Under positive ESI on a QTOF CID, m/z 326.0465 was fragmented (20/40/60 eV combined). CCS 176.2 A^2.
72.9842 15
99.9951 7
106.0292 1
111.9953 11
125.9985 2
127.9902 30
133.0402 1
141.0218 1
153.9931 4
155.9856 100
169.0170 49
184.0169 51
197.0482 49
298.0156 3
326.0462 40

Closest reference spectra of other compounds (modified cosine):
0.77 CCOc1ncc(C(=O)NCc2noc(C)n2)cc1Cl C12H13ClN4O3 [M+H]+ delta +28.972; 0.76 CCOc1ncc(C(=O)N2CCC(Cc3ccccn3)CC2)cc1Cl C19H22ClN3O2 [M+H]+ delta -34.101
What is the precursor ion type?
[M+H]+
Uncharged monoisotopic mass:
325.0385
Possible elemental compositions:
C14H13Cl2N3O2 (+2.3 ppm), C8H14ClF2NO8 (+5.0 ppm), C21H8FNS (+9.5 ppm); 91 CHNOPSFCl formulas within 10 ppm
Q: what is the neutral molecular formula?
C14H13Cl2N3O2
What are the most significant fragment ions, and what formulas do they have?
197.0482 C9H10ClN2O+, 184.0169 C8H7ClNO2+, 169.0170 C7H6ClN2O+, 155.9856 C6H3ClNO2+, 127.9902 C5H3ClNO+
Substructures:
amide; pyridine; aryl chloride
Compound:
5-chloro-N-(5-chloropyridin-2-yl)-6-ethoxy-N-methylpyridine-3-carboxamide
Write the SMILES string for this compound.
CCOc1ncc(C(=O)N(C)c2ccc(Cl)cn2)cc1Cl
